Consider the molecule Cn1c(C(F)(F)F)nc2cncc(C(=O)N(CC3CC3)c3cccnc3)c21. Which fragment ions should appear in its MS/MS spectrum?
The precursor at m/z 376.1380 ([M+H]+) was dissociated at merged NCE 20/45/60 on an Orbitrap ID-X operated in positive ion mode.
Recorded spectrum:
MEDIUM [5-30%]	200.0433 [C8H5F3N3+],132.0558 [C7H6N3+]
LARGE [30-100%]	376.1377 [C18H17F3N5O+],322.0914 [C14H11F3N5O+],202.0589 [C8H7F3N3+],175.0868 [C10H11N2O+],121.0397 [C6H5N2O+],55.0542 [C4H7+]
